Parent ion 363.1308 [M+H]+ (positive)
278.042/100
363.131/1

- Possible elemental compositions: C17H22N4OS2 (+0.1 ppm), C16H21ClF6 (-0.2 ppm), C9H24ClN6O5P (+0.3 ppm), C10H19F4N6O2P (-2.2 ppm); 56 CHNOPSFCl formulas within 5 ppm
- Give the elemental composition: C17H22N4OS2
- Predicted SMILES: Nc1nc(SCC(=O)N2CCCCC2)nc2sc3c(c12)CCCC3
- Which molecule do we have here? 2-[(4-amino-5,6,7,8-tetrahydro-[1]benzothiolo[2,3-d]pyrimidin-2-yl)sulfanyl]-1-piperidin-1-ylethanone
- Instrument: Orbitrap ID-X
- Which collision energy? 20% (normalized)
